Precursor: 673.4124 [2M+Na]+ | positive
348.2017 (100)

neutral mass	325.2114
formula	C15H27N5O3
fragments	348.2017 C15H27N5NaO3+
smiles	N1(Cc2cnnn2C)CC(COCC(=O)N(C)C)OC(C)(C)C1
instrument	Bruker timsTOF Pro 2
collision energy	40 eV
ccs	252.1
